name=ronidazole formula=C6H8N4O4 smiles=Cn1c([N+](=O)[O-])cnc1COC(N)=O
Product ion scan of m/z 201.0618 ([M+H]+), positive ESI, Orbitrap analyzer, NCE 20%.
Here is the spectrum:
55.042 20
110.047 4 C5H6N2O+
140.045 100 C5H6N3O2+
